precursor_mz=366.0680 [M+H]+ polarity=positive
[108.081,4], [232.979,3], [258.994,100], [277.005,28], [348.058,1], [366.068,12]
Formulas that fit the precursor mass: C16H16ClN3O3S (+1.7 ppm), C13H23Cl2F2NS2 (-2.7 ppm), C10H12FN5O9 (-3.2 ppm); 67 CHNOPSFCl formulas within 5 ppm
From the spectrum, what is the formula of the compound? C16H16ClN3O3S
Going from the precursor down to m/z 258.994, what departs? C7H9N
double_bond_equivalents: 10
Compound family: Diazanaphthalenes / Benzodiazines
Compound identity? BIDD:GT0410
Annotated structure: Cc1ccccc1N1C(=O)c2cc(S(N)(=O)=O)c(Cl)cc2NC1C
Which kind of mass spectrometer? Orbitrap ID-X
Which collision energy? NCE 20
